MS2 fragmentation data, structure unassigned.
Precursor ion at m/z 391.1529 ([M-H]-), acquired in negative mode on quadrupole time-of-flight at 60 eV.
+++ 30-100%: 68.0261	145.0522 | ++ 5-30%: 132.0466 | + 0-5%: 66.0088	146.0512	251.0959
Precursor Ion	C20H19N6O3-
Formula	C20H20N6O3
Smiles	Cc1ccc(NC(=O)c2ccc(-n3cncn3)nc2)cc1C(=O)N1CCOCC1
